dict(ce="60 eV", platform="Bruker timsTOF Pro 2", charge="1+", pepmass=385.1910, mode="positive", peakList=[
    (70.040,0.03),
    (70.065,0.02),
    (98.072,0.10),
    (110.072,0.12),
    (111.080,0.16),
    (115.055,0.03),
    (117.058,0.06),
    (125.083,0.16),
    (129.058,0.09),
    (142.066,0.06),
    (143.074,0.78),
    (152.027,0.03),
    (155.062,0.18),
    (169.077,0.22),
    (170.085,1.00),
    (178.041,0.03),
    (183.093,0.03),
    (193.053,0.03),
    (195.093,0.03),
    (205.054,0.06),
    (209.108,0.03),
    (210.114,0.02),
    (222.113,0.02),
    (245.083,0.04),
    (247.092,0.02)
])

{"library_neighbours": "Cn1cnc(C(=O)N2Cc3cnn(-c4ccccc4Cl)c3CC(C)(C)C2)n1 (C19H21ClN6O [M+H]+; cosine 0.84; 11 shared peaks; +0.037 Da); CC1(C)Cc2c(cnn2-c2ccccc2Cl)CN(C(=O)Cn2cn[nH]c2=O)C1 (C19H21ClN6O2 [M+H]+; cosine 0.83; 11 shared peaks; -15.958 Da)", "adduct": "[M+H]+", "formula": "C20H25ClN6", "smiles": "CCc1nc(CN2Cc3cnn(-c4ccccc4Cl)c3CC(C)(C)C2)n[nH]1"}
